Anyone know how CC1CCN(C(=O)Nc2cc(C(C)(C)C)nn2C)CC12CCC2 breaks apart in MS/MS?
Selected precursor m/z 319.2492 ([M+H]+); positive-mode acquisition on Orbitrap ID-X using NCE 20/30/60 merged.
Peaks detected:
#m/z (Th),abundance,Annotation
180.1132,1.000,C9H14N3O+
319.2493,0.334,C18H31N4O+
124.0504,0.291,C5H6N3O+
140.1432,0.285,C9H18N+
57.0697,0.284,C4H9+
206.1290,0.162,C11H16N3O+
72.0805,0.132,C4H10N+
70.0649,0.131,C4H8N+
55.0540,0.095,C4H7+
